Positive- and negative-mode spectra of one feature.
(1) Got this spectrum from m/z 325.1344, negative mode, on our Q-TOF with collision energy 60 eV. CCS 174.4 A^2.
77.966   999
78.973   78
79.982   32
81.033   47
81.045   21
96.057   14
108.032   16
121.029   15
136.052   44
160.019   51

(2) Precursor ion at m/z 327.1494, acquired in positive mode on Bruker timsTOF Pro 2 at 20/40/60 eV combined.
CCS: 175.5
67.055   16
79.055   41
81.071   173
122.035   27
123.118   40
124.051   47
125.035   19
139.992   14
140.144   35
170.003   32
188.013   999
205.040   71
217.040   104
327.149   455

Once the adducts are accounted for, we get 326.1417 from 325.1344 as [M-H]-, 326.1421 from 327.1494 as [M+H]+.
- Anyone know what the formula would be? C14H22N4O3S
- MS2 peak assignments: from the [M+H]+ precursor, 140.144 C9H18N+; 124.051 C5H6N3O+; 123.118 C9H15+; 81.071 C6H9+; 79.055 C6H7+
- Translate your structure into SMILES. C(CNC(=O)c1cnn(C)c1S(N)(=O)=O)C1=CCCCCC1
- What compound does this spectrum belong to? N-[2-(cyclohept-1-en-1-yl)ethyl]-1-methyl-5-sulfamoyl-1H-pyrazole-4-carboxamide
